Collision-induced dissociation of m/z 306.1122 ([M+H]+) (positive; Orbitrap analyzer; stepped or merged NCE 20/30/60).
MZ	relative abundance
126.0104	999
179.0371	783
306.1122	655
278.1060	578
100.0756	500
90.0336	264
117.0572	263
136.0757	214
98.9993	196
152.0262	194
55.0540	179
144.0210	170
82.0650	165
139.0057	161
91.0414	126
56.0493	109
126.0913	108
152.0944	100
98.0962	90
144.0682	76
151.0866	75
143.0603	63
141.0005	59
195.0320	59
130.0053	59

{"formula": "C14H16ClN5O", "smiles": "O=C1CCCCN1Cc1cn(Cc2cncc(Cl)c2)nn1"}
